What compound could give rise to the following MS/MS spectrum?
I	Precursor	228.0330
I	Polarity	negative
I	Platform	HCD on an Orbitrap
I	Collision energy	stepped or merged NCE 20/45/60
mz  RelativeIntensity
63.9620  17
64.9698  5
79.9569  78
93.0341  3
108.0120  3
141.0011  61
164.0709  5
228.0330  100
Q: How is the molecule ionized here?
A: [M-H]-
Q: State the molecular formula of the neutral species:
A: C9H11NO4S
Q: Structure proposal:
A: CN(C)S(=O)(=O)c1ccccc1C(=O)O
Q: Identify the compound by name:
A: 2-(dimethylsulfamoyl)benzoic acid
